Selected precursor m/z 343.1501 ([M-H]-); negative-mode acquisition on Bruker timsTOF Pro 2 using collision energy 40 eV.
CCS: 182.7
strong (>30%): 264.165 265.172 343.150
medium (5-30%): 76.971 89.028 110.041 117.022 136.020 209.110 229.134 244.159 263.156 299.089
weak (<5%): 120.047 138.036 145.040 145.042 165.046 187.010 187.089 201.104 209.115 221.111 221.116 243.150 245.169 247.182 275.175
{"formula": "C16H25FN2O3S", "smiles": "CC(C)CN(CC(C)C)C(=O)c1ccc(F)c(NS(C)(=O)=O)c1"}
